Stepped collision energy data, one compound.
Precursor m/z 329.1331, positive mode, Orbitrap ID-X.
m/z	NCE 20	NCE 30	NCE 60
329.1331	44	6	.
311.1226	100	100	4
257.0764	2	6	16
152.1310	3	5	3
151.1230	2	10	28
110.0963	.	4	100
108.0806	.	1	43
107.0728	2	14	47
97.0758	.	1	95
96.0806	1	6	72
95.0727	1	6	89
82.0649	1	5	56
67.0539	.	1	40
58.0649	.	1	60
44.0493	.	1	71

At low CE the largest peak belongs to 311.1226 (C15H20FN2O2S+); by high CE, 110.0963 (C7H12N+) is largest.
ADDUCT	[M+H]+
FRAGMENTS	311.1226 C15H20FN2O2S+, 257.0764 C11H14FN2O2S+, 151.1230 C9H15N2+, 110.0963 C7H12N+, 108.0806 C7H10N+, 107.0728 C7H9N+, 97.0758 C5H9N2+, 96.0806 C6H10N+
FORMULA	C15H21FN2O3S
SMILES	O=S(=O)(c1cccc(F)c1)N1CCN(CC(O)C2CC2)CC1
